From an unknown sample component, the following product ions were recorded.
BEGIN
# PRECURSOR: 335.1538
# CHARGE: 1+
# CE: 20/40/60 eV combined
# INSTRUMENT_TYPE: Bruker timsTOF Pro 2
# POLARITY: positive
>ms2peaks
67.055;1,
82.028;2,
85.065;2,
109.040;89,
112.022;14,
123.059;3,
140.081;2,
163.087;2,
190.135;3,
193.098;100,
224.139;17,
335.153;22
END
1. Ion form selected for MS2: [M+H]+
2. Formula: C16H22N4O2S
3. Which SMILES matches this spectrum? c1nn(C2CCOCC2)c(C)c1C(=O)N(C)CCc1nccs1
